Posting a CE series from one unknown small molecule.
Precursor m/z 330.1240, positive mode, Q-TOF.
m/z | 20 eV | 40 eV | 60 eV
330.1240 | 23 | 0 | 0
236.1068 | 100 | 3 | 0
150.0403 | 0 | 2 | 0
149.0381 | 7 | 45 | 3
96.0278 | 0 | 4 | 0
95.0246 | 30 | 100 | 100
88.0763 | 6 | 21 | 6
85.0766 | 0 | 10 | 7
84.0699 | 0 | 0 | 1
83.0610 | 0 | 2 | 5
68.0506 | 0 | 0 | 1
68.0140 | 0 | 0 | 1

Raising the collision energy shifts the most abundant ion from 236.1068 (C8H18N3O3S+) to 95.0246 (C4H3N2O+).
Question: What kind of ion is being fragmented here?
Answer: [M+H]+
Question: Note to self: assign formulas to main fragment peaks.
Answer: 236.1068 C8H18N3O3S+, 149.0381 C4H9N2O2S+, 95.0246 C4H3N2O+, 88.0763 C4H10NO+
Question: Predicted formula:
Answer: C12H19N5O4S
Question: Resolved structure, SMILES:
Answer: O=C(c1cn[nH]c1)N1CCN(S(=O)(=O)N2CCOCC2)CC1
